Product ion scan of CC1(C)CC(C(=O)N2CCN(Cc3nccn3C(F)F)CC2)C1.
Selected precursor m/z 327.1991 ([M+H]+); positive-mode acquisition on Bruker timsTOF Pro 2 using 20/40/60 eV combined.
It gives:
83.086 6
99.092 32
154.123 3
209.165 100
217.126 16
327.199 44
Collision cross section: 177.6
